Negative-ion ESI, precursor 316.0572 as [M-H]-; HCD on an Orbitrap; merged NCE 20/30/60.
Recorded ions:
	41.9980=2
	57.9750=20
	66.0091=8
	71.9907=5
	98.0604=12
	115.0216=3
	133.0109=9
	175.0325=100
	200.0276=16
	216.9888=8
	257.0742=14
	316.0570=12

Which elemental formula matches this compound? C15H15N3OS2. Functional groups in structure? amide; aniline nitrogen; benzene ring; thiazole. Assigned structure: O=C(NC(=S)Nc1nc(-c2ccccc2)cs1)C1CCC1. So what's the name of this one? N-[(4-phenyl-1,3-thiazol-2-yl)carbamothioyl]cyclobutanecarboxamide.
